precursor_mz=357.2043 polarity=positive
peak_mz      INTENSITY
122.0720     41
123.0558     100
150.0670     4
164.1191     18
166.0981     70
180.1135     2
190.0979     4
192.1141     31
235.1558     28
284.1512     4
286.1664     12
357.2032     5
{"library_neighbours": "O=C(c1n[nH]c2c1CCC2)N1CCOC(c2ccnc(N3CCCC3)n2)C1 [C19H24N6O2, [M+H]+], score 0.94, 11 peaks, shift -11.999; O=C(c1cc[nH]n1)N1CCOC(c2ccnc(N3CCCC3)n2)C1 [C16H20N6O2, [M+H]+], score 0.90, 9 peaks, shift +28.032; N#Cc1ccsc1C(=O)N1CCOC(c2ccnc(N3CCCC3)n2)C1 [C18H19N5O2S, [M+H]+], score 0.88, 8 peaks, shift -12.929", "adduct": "[M+H]+", "neutral_mass": "356.1961", "formula": "C18H24N6O2", "precursor_ion": "C18H25N6O2+", "smiles": "CCc1cc(C(=O)N2CCOC(c3ccnc(N4CCCC4)n3)C2)[nH]n1", "name": "4-(3-ethyl-1H-pyrazole-5-carbonyl)-2-[2-(pyrrolidin-1-yl)pyrimidin-4-yl]morpholine", "instrument": "Bruker timsTOF Pro 2", "collision_energy": "40 eV", "ccs": "183.1"}
